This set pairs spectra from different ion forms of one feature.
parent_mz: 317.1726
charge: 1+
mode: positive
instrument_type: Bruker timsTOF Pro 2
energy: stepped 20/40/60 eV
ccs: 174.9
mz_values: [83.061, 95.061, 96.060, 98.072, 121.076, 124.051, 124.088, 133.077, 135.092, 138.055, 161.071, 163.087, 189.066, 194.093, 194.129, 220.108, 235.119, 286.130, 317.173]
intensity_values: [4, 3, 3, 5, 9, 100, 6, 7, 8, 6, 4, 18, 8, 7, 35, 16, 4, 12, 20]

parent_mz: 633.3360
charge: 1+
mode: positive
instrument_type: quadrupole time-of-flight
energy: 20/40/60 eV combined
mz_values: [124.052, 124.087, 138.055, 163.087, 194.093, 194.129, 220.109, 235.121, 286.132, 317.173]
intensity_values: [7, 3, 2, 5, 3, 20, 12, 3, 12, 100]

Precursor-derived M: 316.1653 from 317.1726 as [M+H]+, 316.1644 from 633.3360 as [2M+H]+.
Composition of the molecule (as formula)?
C15H20N6O2
Determine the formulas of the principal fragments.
from the [M+H]+ precursor, 286.130 C14H16N5O2+; 220.108 C11H14N3O2+; 194.129 C10H16N3O+; 163.087 C9H11N2O+; 124.051 C5H6N3O+
Structure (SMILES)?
CN1C(=O)CCC(C(=O)Nc2nccn2C)C1c1nccn1C
